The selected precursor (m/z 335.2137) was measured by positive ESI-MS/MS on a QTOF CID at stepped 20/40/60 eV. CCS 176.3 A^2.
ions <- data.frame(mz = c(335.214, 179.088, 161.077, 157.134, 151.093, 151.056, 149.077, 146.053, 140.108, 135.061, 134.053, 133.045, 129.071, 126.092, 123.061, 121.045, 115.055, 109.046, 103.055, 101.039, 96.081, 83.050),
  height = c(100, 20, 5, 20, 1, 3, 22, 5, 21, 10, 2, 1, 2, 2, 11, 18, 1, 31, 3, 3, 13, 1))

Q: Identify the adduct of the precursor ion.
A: [M+H]+
Q: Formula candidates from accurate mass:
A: C20H31O2P (+0.8 ppm), C19H27FN2O2 (+2.3 ppm), C19H30N2OS (-4.4 ppm), C16H28F6 (-9.3 ppm); 22 CHNOPSFCl formulas within 10 ppm
Q: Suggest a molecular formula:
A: C19H27FN2O2
Q: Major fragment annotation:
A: 149.077 C10H10F+; 140.108 C8H14NO+; 109.046 C7H6F+
Q: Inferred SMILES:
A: O=C(CC1CCN(C)CC1)NC1(c2ccc(F)cc2)CCOCC1
